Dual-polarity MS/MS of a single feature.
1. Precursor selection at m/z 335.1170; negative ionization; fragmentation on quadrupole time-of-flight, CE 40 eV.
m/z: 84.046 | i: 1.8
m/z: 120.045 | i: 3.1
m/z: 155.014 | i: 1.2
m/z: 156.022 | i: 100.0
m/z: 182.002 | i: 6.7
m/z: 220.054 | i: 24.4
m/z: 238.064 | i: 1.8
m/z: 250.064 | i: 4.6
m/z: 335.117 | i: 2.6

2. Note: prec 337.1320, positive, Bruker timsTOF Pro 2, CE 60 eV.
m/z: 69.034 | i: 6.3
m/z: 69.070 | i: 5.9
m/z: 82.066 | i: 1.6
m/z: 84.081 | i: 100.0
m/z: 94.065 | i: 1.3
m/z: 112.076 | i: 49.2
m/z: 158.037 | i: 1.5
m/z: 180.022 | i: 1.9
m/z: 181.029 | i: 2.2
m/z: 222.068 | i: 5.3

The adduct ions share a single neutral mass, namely 336.1243 from 335.1170 as [M-H]-, 336.1247 from 337.1320 as [M+H]+.
Which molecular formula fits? C17H21ClN2O3
Interpreted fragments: from the [M+H]+ precursor, 222.068 C12H13ClNO+; 112.076 C6H10NO+; 84.081 C5H10N+; 69.070 C5H9+; 69.034 C4H5O+
Common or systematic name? N-(5-chloro-2-hydroxy-3-methylphenyl)-1-cyclopropanecarbonylpiperidine-3-carboxamide
Structure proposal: Cc1cc(Cl)cc(NC(=O)C2CCCN(C(=O)C3CC3)C2)c1O
